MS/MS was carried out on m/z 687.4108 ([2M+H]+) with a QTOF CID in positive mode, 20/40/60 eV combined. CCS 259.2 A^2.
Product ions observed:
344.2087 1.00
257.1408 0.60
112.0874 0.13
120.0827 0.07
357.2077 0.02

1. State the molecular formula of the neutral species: C18H25N5O2
2. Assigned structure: CCn1cc(NC(=O)NCc2ccc(CN3CCOCC3)cc2)cn1
